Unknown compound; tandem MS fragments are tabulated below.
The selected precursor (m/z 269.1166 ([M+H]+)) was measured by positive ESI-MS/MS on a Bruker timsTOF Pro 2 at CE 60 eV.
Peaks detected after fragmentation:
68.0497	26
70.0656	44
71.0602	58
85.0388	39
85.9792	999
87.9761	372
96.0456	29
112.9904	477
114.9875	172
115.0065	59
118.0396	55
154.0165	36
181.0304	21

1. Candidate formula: C12H17ClN4O
2. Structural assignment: O=C(c1ncncc1Cl)N(CCC)C1CCNC1
3. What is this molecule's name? 5-chloro-N-propyl-N-(pyrrolidin-3-yl)pyrimidine-4-carboxamide
